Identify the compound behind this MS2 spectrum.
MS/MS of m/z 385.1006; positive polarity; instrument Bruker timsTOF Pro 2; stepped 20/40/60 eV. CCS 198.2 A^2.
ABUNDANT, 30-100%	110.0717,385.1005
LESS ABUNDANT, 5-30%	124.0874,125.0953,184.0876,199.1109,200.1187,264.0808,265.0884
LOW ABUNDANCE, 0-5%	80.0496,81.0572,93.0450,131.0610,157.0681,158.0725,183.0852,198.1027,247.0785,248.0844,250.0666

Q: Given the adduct [M+H]+, what is the neutral mass? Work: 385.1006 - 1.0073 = 384.0933 Da.
Mass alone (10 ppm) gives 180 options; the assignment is C15H20N4O4S2, error +1.9 ppm, RDBE 8.
Identify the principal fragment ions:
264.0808 C12H14N3O2S+, loss of C3H7NO2S
124.0874 C6H10N3+, loss of C9H11NO4S2
110.0717 C5H8N3+, loss of C10H13NO4S2
80.0496 C5H6N+, loss of C10H15N3O4S2
Annotation: CC(C)c1cc(NS(=O)(=O)c2ccc(S(=O)(=O)NC3CC3)cc2)[nH]n1, C15H20N4O4S2
Alternative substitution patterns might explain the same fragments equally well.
